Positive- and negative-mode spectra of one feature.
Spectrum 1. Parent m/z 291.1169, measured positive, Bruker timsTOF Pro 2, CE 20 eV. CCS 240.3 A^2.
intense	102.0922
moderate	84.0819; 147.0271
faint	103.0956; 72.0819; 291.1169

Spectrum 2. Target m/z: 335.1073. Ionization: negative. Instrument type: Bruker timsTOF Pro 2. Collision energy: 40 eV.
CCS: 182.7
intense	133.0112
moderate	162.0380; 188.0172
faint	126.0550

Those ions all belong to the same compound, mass 290.1096 from 291.1169 as [M+H]+; 290.1091 from 335.1073 as [M+HCOO]-.
{"formula": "C15H18N2O2S", "fragments": "from the [M+HCOO]- precursor, 188.0172 C10H6NOS-; 162.0380 C9H8NS-; 133.0112 C8H5S-", "smiles": "O=C(NCc1cc2ccccc2s1)NC1(CCO)CC1"}
